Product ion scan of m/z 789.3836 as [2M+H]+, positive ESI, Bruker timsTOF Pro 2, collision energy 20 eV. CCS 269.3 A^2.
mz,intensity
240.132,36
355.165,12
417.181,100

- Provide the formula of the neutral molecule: C23H26N2O4
- Exercise: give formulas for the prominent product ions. 355.165 C20H23N2O4+
- Does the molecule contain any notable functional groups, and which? amide, lactam, benzene ring
- Structure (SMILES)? O1c2c(cccc2OCC(=O)Nc2ccc3c(c2)CCC(=O)N3CC)CC1(C)C
